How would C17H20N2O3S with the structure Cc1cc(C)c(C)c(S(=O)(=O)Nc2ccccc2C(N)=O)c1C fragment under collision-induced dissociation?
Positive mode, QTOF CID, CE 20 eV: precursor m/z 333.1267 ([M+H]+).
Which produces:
252.1378	1.00
133.1036	0.14
253.1452	0.13
119.0342	0.07 C7H5NO+
316.0950	0.07 C17H18NO3S+
136.0618	0.06 C7H8N2O+
199.0157	0.06 C7H7N2O3S+
CCS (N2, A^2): 257.4
